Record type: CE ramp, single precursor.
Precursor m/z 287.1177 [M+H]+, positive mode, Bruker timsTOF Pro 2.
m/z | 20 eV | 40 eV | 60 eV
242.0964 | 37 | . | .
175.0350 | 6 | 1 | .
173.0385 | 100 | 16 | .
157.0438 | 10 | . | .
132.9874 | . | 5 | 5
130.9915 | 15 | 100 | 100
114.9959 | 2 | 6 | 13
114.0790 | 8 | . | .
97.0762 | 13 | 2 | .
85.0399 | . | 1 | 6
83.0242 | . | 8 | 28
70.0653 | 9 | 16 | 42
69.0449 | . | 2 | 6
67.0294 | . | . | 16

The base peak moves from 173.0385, C6H9N2O2S+, at the lowest energy to 130.9915, C3H3N2O2S+, at the highest.
FORMULA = C11H18N4O3S
NAME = 2-[N-cyclopropyl-1-(propan-2-yl)-1H-pyrazole-4-sulfonamido]acetamide
SMILES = O=S(=O)(c1cnn(C(C)C)c1)N(CC(N)=O)C1CC1
